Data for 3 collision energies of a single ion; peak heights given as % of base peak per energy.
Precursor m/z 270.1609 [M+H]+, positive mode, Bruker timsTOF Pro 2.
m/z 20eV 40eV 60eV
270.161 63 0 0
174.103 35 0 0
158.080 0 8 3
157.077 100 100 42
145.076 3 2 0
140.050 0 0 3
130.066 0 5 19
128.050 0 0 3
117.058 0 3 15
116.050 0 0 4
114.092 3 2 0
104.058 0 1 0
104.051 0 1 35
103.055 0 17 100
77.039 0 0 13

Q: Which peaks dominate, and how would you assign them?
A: 174.103 C10H12N3+, 157.077 C10H9N2+, 77.039 C6H5+
Q: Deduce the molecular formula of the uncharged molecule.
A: C16H19N3O
Q: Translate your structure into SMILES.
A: O=C(NCc1ncc(-c2ccccc2)[nH]1)C1CCCC1
Q: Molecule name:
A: N-[(5-phenyl-1H-imidazol-2-yl)methyl]cyclopentanecarboxamide
